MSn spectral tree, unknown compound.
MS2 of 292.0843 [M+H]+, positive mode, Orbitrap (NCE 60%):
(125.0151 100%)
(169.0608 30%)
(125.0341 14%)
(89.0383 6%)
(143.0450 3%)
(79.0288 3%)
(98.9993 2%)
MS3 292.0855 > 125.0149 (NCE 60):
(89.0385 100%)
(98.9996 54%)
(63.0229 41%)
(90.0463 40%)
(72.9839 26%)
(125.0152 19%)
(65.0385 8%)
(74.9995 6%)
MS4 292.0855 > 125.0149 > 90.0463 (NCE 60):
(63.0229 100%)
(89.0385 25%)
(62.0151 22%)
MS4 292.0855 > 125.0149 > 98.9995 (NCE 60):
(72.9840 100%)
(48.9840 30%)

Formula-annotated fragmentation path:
C14H15ClN3O2+ -(C7H9N3O2)-> C7H6Cl+ -(Cl)-> C7H6+
C14H15ClN3O2+ -(C7H9N3O2)-> C7H6Cl+ -(C2H2)-> C5H4Cl+
Neutral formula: C14H14ClN3O2. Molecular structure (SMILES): c1c(C(=O)NCc2ccc(Cl)cc2)nc2n1CCOC2.
